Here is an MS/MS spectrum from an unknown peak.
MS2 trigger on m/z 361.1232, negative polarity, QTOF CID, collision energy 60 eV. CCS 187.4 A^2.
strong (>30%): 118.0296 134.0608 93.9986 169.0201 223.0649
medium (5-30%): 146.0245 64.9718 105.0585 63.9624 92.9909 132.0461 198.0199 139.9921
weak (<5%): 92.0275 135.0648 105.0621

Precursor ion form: [M-H]-. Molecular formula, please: C18H22N2O4S. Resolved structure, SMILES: CCOc1ccc(CN(C)C(=O)c2cccc(S(=O)(=O)NC)c2)cc1.
